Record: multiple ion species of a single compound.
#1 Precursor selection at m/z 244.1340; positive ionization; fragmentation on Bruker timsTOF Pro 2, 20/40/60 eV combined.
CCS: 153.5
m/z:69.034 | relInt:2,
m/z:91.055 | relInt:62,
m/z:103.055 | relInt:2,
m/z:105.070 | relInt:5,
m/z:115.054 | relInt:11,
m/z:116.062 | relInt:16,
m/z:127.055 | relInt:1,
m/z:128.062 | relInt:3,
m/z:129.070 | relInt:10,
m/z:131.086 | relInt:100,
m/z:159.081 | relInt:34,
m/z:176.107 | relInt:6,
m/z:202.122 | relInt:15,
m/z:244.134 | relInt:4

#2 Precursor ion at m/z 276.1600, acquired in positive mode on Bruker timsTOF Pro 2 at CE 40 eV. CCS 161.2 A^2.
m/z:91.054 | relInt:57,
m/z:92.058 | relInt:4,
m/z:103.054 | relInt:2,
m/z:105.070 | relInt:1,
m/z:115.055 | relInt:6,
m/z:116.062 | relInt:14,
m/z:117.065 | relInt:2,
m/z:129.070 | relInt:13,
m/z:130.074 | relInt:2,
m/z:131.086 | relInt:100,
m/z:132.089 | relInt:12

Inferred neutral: 275.1529 from 244.1340 as [M+H-CH3OH]+, 275.1527 from 276.1600 as [M+H]+
Proposed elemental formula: C16H21NO3
Formula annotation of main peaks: from the [M+H]+ precursor, 131.086 C10H11+; 129.070 C10H9+; 116.062 C9H8+; 115.055 C9H7+; 91.054 C7H7+
Common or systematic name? methyl 3-{[1-(2-methylphenyl)cyclopropyl]formamido}butanoate
Best-matching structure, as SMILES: COC(=O)CC(C)NC(=O)C1(c2ccccc2C)CC1
